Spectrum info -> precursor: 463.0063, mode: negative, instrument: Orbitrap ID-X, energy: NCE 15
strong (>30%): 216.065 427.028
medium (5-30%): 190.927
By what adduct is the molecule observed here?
[M+Cl]-
Chemical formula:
C20H17BrN2O4
In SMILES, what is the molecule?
O(C)C(=O)c1cc(OCC(=O)Nc2ccc(Br)cc2)c2cc(C)ccc2n1
